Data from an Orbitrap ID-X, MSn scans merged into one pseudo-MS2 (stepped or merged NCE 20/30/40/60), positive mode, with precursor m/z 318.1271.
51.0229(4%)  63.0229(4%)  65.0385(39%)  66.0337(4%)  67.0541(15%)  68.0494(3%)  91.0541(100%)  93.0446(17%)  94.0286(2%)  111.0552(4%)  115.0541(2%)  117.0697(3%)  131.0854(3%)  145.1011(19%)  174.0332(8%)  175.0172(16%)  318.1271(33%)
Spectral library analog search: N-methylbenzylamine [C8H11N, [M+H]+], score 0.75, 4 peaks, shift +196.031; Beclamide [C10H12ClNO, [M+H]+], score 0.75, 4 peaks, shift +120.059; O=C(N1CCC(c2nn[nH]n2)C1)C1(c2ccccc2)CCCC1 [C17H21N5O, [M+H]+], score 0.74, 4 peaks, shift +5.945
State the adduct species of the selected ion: [M+H]+
Molecular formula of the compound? C16H19N3O2S
Name: 2-{[(1-phenylcyclobutyl)methyl]amino}pyridine-3-sulfonamide
Give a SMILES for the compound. NS(=O)(=O)c1cccnc1NCC1(c2ccccc2)CCC1
